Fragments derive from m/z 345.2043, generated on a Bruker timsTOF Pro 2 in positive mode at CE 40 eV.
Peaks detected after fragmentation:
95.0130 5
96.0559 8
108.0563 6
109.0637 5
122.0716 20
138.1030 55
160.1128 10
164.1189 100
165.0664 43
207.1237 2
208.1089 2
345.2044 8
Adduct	[M+H]+
Formula	C17H24N6O2
Smiles	CCCn1nc(C(=O)NC(C)c2nnc3n2CCCCC3)ccc1=O
